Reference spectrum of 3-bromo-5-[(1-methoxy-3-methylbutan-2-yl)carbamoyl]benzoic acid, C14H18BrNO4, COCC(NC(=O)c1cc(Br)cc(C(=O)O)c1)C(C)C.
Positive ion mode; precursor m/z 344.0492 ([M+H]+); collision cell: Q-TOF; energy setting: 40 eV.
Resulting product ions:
```
142.9493=0.08
198.9400=0.23
226.9348=1.00
243.9627=0.04
312.0237=0.05
```
